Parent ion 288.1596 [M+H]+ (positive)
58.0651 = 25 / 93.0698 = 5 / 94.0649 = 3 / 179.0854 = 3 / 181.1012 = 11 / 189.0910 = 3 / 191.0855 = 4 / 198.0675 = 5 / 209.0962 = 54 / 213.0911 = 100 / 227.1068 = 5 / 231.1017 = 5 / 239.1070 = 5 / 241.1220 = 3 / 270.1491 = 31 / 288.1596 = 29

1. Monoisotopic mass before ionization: 287.1521
2. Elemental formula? C17H21NO3
3. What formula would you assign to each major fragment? 270.1491 C17H20NO2+, 213.0911 C14H13O2+, 209.0962 C15H13O+
4. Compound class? Alkaloids and derivatives > Amaryllidaceae alkaloids > Galanthamine-type amaryllidaceae alkaloids
5. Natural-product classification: Alkaloids > Tyrosine alkaloids > Amarylidaceae alkaloids
6. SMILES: COc1ccc2c3c1OC1CC(O)C=CC31CCN(C)C2
7. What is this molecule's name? Epigalantamine
8. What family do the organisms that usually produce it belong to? Amaryllidaceae
9. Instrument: Orbitrap ID-X
10. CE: NCE 30
